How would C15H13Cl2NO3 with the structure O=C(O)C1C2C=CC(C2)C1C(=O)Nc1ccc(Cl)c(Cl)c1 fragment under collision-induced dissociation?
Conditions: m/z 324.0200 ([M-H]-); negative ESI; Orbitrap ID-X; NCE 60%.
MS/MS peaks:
91.0550 [73]
119.0501 [46]
123.9958 [62]
159.9726 [1000]
213.9835 [202]
